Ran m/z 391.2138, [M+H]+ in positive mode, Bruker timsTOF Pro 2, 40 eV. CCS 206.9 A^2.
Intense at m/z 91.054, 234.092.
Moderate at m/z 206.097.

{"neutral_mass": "390.2056", "precursor_ion": "C23H27N4O2+", "diagnostic_ions": "91.054 = benzyl/tropylium", "formula": "C23H26N4O2", "smiles": "CNC(=O)CN1CCN(C(=O)c2cn(Cc3ccccc3)c3ccccc23)CC1"}
